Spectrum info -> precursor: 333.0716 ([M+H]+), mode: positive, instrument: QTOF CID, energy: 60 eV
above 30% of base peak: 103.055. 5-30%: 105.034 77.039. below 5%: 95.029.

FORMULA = C16H13FN2O3S
SMILES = O=S(=O)(NCc1ncc(-c2ccccc2)o1)c1ccccc1F
